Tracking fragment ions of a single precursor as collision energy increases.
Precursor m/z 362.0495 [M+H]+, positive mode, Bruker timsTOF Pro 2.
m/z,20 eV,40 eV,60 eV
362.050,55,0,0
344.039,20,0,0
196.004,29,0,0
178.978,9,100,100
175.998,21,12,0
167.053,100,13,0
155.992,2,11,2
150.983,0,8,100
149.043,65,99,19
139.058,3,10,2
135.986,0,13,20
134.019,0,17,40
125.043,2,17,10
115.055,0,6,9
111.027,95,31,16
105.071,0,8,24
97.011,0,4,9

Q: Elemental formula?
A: C15H14F3NO2S2
Q: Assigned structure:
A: CC1(CNC(=O)c2ccsc2C(F)(F)F)OCCc2sccc21
